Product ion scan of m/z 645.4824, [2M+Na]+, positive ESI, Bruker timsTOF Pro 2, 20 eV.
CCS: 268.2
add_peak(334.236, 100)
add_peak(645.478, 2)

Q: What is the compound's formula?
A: C18H33NO3
